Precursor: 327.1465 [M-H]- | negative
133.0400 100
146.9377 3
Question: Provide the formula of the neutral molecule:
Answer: C17H20N4O3
Question: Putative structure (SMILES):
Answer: c1ccoc1-c1cnn(CCNC(=O)CCc2c(C)noc2C)c1
Question: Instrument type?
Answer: Orbitrap ID-X
Question: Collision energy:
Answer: NCE 30
